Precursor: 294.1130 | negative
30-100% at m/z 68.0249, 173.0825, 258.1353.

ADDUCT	[M+Cl]-
FORMULA	C13H17N5O
FRAGMENTS	258.1353 C13H16N5O-, 173.0825 C9H9N4-, 68.0249 C2H2N3-
SMILES	CC(CN)C(=O)Nc1cccc(Cn2cncn2)c1
INSTRUMENT	Orbitrap ID-X
COLLISION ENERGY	NCE 15/20/60 merged
